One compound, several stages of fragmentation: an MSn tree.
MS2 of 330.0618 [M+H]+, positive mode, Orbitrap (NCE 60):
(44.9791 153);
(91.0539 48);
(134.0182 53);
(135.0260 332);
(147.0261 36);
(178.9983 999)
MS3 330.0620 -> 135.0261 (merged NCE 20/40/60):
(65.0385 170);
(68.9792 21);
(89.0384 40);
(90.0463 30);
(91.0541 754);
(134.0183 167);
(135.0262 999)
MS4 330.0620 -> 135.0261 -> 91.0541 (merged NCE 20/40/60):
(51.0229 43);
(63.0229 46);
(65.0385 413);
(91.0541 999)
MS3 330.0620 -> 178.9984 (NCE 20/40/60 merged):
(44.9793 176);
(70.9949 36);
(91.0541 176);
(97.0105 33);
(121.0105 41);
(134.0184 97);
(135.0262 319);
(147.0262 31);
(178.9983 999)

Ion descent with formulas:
C17H16NO2S2+ -(C8H9NO2)-> C9H7S2+
{"formula": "C17H15NO2S2", "smiles": "c1cscc1C(NC(=O)c1ccc(OC)cc1)c1cccs1"}
